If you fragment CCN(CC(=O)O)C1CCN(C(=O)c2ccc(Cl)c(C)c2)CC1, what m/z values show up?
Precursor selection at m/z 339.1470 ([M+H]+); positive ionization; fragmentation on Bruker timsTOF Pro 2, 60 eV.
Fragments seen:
strong (>30%): 125.0161 [C7H6Cl+] 153.0119 [C8H6ClO+]
medium (5-30%): 89.0397 [C7H5+] 99.0009
